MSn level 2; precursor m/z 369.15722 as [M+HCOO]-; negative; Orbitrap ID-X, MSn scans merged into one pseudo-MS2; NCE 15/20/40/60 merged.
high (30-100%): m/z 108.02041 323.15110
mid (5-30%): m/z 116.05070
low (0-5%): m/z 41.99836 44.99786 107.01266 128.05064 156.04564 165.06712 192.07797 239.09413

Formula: C18H20N4O2
Fragments: 323.15110 C18H19N4O2-; 116.05070 C8H6N-; 108.02041 C4H2N3O-
Groups: amide, benzene ring, indole, pyrazole
Smiles: O=C(Cn1ccc2ccccc21)Nc1cnn(C2CCOCC2)c1
